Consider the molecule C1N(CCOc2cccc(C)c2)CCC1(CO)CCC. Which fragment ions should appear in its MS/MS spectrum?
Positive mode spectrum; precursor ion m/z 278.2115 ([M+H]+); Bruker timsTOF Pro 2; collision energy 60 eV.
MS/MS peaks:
67.054  10 <C5H7+>;
82.065  35 <C5H8N+>;
91.055  50 <C7H7+>;
94.066  8 <C6H8N+>;
96.081  100 <C6H10N+>;
110.097  28 <C7H12N+>;
112.113  10 <C7H14N+>;
115.055  14 <C9H7+>
